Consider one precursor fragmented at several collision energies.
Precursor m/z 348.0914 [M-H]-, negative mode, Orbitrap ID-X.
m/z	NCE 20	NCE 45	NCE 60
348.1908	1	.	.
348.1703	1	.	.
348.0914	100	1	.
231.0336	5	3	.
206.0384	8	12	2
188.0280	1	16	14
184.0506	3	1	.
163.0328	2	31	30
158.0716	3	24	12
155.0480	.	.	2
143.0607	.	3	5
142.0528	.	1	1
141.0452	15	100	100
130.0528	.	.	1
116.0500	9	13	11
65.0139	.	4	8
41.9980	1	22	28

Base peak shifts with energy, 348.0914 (C18H14N5OS-) first, then 141.0452 (C9H5N2-) at the top of the ramp.
Question: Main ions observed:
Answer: 206.0384 C9H8N3OS-; 188.0280 C9H6N3S-; 163.0328 C8H7N2S-; 158.0716 C9H8N3-; 141.0452 C9H5N2-; 116.0500 C8H6N-; 41.9980 CNO-
Question: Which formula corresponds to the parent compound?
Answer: C18H15N5OS
Question: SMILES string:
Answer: Cc1ccc(-c2cc(C(=O)NN=Cc3c[nH]c4ccccc34)n[nH]2)s1
